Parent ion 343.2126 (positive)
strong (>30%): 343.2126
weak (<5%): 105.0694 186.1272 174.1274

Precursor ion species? [M+H]+. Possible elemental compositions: C19H34OS2 (+0.6 ppm), C19H26N4O2 (-0.7 ppm), C11H28ClFN8O (-1.6 ppm), C12H23FN10O (+3.8 ppm); 17 CHNOPSFCl formulas within 5 ppm. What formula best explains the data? C19H26N4O2. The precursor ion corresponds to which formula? C19H27N4O2+. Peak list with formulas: 105.0694 C8H9+. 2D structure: CN1N=C(C(=O)NCC2CCN(CCc3ccccc3)C2)CCC1=O. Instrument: Orbitrap ID-X. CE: NCE 20.
